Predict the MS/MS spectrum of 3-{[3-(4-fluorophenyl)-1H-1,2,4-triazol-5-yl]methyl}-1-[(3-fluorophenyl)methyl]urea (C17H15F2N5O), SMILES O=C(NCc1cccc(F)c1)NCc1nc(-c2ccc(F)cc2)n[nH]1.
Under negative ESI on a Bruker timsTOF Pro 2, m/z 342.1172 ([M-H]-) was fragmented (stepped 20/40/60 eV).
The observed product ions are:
175.0558:25 191.0742:100 192.0696:7
CCS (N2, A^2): 196.0
